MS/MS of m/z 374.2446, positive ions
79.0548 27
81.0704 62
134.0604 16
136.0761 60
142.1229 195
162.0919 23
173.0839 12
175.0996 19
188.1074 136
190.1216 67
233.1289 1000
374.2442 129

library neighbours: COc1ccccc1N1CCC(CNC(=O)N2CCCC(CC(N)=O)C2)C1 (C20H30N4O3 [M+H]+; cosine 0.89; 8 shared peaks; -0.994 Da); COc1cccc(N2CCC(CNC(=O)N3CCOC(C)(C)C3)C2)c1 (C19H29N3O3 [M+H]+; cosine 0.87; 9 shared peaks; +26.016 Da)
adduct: [M+H]+
formula: C21H31N3O3
fragments: 233.1289 C13H17N2O2+; 188.1074 C12H14NO+; 142.1229 C8H16NO+
smiles: C1N(C(=O)NCC2CCN(c3cccc(OC)c3)C2)CCOCC12CCC2
instrument: Bruker timsTOF Pro 2
collision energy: stepped 20/40/60 eV
ccs: 191.0
